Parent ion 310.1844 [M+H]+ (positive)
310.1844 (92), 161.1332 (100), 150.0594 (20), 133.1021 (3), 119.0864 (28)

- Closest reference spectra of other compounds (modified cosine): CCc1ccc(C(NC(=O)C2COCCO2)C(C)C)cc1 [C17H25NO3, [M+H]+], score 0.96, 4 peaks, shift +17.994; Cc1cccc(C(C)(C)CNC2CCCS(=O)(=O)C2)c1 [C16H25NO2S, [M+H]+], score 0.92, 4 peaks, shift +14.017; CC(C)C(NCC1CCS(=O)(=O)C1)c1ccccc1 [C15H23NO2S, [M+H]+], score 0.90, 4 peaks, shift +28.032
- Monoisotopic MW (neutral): 309.1763
- Which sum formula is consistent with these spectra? C17H27NO2S
- Precursor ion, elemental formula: C17H28NO2S+
- Major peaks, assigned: 161.1332 C12H17+; 150.0594 C5H12NO2S+; 119.0864 C9H11+
- Precursor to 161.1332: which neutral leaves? C5H11NO2S
- Which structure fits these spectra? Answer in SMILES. CCc1ccc(C(C)(C)CNC2CCCS(=O)(=O)C2)cc1
- Instrument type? Bruker timsTOF Pro 2
- CE: 20 eV
